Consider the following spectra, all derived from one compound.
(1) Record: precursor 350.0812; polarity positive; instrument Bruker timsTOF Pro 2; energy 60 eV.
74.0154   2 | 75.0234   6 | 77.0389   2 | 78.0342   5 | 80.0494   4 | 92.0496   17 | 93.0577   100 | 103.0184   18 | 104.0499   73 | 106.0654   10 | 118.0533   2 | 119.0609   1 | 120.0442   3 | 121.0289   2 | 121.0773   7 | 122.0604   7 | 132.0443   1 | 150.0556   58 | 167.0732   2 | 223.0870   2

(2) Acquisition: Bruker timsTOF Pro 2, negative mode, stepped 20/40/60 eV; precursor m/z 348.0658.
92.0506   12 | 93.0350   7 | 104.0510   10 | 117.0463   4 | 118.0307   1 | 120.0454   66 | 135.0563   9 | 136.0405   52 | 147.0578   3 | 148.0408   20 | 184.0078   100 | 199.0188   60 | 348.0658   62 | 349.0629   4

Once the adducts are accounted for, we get 349.0739 from 350.0812 as [M+H]+; 349.0731 from 348.0658 as [M-H]-.
1. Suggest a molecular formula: C15H15N3O5S
2. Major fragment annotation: from the [M+H]+ precursor, 150.0556 C8H8NO2+, 104.0499 C7H6N+, 103.0184 C7H3O+, 93.0577 C6H7N+, 92.0496 C6H6N+
3. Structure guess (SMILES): NC(=O)c1ccc(S(=O)(=O)NC(Cc2ccncc2)C(=O)O)cc1
